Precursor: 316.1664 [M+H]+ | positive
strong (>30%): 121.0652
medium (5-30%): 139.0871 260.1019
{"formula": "C17H21N3O3", "precursor_ion": "C17H22N3O3+", "diagnostic_ions": "121.0652 = methoxybenzyl", "smiles": "COc1ccc(CNC(=O)Cn2cnc(C(C)C)cc2=O)cc1", "instrument": "Orbitrap ID-X", "collision_energy": "60% (normalized)"}
